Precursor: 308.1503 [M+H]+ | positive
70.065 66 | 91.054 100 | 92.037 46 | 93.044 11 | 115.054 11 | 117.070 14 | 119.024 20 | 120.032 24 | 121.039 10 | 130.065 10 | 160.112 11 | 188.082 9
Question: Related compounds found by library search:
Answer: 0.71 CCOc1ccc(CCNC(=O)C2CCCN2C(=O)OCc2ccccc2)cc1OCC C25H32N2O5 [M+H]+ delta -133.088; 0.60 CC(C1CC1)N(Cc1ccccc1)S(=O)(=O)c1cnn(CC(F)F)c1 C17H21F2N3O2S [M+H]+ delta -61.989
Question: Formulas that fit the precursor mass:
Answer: C17H17N5O (-0.9 ppm), C9H21N7O3S (+1.2 ppm), C9H19ClFN9 (-1.9 ppm); 12 CHNOPSFCl formulas within 5 ppm
Question: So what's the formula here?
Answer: C17H17N5O
Question: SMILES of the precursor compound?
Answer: c1cc2nnnn2cc1C(=O)N1CCCC1Cc1ccccc1
Question: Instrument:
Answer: Orbitrap ID-X
Question: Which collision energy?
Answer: NCE 60
